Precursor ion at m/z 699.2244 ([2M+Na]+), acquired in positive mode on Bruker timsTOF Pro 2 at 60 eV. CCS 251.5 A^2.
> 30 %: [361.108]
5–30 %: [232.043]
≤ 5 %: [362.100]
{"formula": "C18H15FN4O2"}
